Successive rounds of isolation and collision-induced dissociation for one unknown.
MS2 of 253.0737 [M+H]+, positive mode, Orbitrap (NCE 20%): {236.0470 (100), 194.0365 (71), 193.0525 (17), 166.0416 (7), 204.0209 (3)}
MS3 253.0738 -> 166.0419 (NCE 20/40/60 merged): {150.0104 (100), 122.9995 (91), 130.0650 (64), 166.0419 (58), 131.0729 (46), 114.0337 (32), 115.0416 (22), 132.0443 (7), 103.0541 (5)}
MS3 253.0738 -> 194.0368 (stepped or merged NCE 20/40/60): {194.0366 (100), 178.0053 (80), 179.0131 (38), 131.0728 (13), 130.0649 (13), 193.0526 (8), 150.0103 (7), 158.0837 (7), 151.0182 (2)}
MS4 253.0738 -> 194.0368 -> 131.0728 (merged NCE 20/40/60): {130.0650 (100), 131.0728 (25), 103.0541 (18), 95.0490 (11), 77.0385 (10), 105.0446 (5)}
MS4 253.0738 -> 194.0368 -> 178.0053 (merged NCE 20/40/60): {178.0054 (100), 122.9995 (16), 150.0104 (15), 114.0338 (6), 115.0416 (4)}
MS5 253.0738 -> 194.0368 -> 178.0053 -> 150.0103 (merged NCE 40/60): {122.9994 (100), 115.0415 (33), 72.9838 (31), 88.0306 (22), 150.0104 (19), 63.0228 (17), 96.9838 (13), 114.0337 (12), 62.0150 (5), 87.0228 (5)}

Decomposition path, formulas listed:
C12H14ClN2O2+ -(C3H5NO2)-> C9H9ClN+
C12H14ClN2O2+ -(C2H5NO)-> C10H9ClNO+ -(CClO)-> C9H9N+
C12H14ClN2O2+ -(C2H5NO)-> C10H9ClNO+ -(CH4)-> C9H5ClNO+ -(CO)-> C8H5ClN+
Question: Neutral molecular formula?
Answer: C12H13ClN2O2
Question: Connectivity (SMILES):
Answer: COC(=O)C(N)Cc1c[nH]c2c(Cl)cccc12
Question: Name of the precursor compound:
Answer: methyl 2-amino-3-(7-chloro-1H-indol-3-yl)propanoate
